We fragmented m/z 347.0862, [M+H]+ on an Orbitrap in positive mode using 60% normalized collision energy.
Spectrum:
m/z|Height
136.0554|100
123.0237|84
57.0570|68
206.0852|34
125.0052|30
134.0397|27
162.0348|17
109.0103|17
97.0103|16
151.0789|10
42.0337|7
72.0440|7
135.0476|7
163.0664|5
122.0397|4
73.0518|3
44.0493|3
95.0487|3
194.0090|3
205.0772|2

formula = C17H15FN2O3S
smiles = CN(C)c1oc(-c2ccccc2F)nc1S(=O)(=O)c1ccccc1
